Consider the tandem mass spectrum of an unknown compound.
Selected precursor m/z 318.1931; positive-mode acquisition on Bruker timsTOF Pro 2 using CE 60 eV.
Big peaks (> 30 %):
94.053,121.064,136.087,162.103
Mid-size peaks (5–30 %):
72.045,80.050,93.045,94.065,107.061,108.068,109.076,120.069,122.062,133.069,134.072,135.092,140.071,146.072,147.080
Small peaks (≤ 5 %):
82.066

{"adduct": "[M+H]+", "precursor_ion": "C16H24N5O2+", "fragments": "162.103 C9H12N3+, 136.087 C7H10N3+, 109.076 C6H9N2+, 94.053 C5H6N2+, 80.050 C5H6N+", "formula": "C16H23N5O2", "groups": "amide; lactam; aniline nitrogen; pyrimidine", "smiles": "CCc1cc(N2CC(N3CC(C(=O)N(C)C)CC3=O)C2)ncn1"}
